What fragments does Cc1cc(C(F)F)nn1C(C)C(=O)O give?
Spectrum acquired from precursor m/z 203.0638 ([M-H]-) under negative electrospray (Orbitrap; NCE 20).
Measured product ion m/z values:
<pre>
x 111.0360 y 5
x 131.0421 y 100
x 139.0672 y 22
x 159.0733 y 34
x 203.0630 y 15
</pre>
